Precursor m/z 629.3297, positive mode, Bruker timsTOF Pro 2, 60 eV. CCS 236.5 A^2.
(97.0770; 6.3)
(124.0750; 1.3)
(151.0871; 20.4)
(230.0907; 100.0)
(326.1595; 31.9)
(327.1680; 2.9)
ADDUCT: [2M+Na]+
FORMULA: C15H21N5O2
RDBE: 8
SMILES: Cc1cc(C)n(CCC(=O)N2CCCC2c2noc(C)n2)n1
